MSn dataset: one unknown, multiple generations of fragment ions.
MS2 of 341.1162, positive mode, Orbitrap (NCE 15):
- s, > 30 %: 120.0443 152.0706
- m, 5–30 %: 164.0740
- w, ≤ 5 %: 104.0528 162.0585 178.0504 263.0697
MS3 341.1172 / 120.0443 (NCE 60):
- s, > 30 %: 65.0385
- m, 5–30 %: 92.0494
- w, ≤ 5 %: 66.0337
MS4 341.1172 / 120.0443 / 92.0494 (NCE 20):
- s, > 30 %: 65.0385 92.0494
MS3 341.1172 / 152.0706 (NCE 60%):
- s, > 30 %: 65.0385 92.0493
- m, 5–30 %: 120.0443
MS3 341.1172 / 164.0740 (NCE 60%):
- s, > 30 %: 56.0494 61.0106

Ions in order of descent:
C15H21N2O5S+, minus C8H15NO4S gives C7H6NO+, minus CO gives C6H6N+
C15H21N2O5S+, minus C7H11NO3S gives C8H10NO2+
C15H21N2O5S+, minus C9H7NO3 gives C6H14NO2S+
Q: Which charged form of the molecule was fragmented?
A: [M+H]+
Q: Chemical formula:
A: C15H20N2O5S
Q: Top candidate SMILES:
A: COC(=O)c1ccccc1NC(=O)NC(CCSC)C(=O)OC
